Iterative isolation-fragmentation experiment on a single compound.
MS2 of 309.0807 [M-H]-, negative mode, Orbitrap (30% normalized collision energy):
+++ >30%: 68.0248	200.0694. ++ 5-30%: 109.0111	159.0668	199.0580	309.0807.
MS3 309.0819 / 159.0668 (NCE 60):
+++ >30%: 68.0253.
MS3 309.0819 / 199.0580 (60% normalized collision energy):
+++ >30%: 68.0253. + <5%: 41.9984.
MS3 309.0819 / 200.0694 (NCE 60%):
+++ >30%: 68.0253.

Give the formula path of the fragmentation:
C16H13N4OS-, minus C3H2N4O gives C13H11S-
C16H13N4OS-, minus C6H5S gives C10H8N4O-
FORMULA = C16H14N4OS
SMILES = O=C(Nn1cnnc1)C(Sc1ccccc1)c1ccccc1
